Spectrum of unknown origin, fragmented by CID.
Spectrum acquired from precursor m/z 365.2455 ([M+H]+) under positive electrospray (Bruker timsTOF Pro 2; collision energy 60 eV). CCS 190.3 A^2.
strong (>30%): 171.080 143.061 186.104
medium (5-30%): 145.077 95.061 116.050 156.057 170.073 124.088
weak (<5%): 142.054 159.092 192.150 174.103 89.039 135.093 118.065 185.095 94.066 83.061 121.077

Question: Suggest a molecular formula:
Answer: C21H28N6
Question: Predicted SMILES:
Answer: n1(C)cc(C2C(CN(C)c3ncnc4c(C)cccc34)CCCN2C)cn1
Question: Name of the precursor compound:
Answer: N,8-dimethyl-N-{[(2R,3S)-1-methyl-2-(1-methyl-1H-pyrazol-4-yl)piperidin-3-yl]methyl}quinazolin-4-amine
